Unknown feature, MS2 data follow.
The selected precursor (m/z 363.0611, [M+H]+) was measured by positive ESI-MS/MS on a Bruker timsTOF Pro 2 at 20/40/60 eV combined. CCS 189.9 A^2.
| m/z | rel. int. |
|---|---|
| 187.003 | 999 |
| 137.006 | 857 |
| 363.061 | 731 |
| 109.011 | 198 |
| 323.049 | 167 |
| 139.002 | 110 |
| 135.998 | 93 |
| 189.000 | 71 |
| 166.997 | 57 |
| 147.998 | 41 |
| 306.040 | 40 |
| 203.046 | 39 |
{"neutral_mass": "362.0537", "formula": "C17H12F2N2O3S", "smiles": "CN1C(=O)c2ccc(NC(=O)c3ccc(SC(F)F)cc3)cc2C1=O"}
